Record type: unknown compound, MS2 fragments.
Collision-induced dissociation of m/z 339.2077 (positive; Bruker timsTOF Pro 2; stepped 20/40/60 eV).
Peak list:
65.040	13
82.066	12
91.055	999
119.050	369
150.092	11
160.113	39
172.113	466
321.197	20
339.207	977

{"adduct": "[M+H]+", "neutral_mass": "338.1994", "formula": "C21H26N2O2", "rdbe": "10", "groups": "amide, alcohol, tertiary amine, benzene ring, pyrrolidine", "smiles": "Cc1ccccc1C(=O)N(C)CC1(O)CCN(Cc2ccccc2)C1"}
